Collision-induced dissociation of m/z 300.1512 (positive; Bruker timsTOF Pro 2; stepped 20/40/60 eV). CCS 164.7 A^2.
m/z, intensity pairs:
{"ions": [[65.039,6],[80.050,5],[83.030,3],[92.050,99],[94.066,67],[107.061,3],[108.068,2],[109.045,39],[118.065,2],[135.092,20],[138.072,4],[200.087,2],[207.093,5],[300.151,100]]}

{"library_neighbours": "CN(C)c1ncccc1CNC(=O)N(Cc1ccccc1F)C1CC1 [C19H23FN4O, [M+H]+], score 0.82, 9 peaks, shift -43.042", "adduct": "[M+H]+", "neutral_mass": "299.1434", "formula": "C17H18FN3O", "fragments": "207.093 C11H12FN2O+, 135.092 C8H11N2+, 109.045 C7H6F+, 94.066 C6H8N+, 92.050 C6H6N+", "diagnostic_ions": "109.045 = fluorobenzyl", "smiles": "O=C1C(NCc2cccnc2)CCN1Cc1ccc(F)cc1"}
